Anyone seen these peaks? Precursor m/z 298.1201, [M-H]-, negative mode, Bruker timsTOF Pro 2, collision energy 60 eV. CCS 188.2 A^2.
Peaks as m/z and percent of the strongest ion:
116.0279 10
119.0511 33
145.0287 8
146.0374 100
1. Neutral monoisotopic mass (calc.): 299.1270
2. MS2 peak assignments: 146.0374 C7H4N3O-; 145.0287 C9H5O2-; 119.0511 C8H7O-
3. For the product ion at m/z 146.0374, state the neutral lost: C9H12O2
4. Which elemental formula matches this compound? C16H17N3O3
5. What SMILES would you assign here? CCOc1cccc2c1OCC(C(=O)Nc1cnn(C)c1)=C2
